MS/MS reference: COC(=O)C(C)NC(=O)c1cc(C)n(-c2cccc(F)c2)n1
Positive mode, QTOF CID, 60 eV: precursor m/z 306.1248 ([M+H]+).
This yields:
75.023 24 C6H3+
95.030 113 C6H4F+
101.039 58
107.030 163
121.045 37
122.041 26
128.050 70
133.033 172
134.041 175
136.056 29
146.041 42 C9H5FN+
147.047 22
148.056 137
155.061 35
160.044 999 C9H5FN2+
173.052 96 C10H6FN2+
174.060 59 C10H7FN2+
203.063 308 C11H8FN2O+
CCS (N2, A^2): 172.5
